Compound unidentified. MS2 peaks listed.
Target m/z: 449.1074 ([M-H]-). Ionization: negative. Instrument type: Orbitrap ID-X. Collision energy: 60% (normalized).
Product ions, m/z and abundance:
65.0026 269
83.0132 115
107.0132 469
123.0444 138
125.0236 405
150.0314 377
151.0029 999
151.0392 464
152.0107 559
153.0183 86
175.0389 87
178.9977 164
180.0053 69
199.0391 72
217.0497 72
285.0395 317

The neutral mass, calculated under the [M-H]- assumption, is 449.1074 + 1.0073 = 450.1147 Da.
Candidates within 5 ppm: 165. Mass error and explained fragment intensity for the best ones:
C14H19FN6O10 0.0 ppm, 100%
C16H16F2N10O2S +0.1 ppm, 100%
C22H23FO7S -0.4 ppm, 100%
C18H14N10O5 -0.4 ppm, 100%
C21H22O11 -3.4 ppm, 100%
Coverage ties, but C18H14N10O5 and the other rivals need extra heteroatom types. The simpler C21H22O11 is right (-3.4 ppm; RDBE 11).
The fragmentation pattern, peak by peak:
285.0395 C15H9O6-, loss of C6H12O5
178.9977 C8H3O5-, loss of C13H18O6
152.0107 C7H4O4-, loss of C14H17O7
151.0392 C8H7O3-, loss of C13H14O8
151.0029 C7H3O4-, loss of C14H18O7
150.0314 C8H6O3-, loss of C13H15O8
125.0236 C6H5O3-, loss of C15H16O8
107.0132 C6H3O2-, loss of C15H18O9
65.0026 C4HO-, loss of C17H20O10
Note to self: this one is CC1OC(OC2C(=O)c3c(O)cc(O)cc3OC2c2ccc(O)c(O)c2)C(O)C(O)C1O, C21H22O11.
Where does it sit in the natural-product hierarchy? Shikimates and Phenylpropanoids / Flavonoids / Dihydroflavonols
Which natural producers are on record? Smilax glabra, Vitis vinifera, Hypericum perforatum, Engelhardia roxburghiana and others
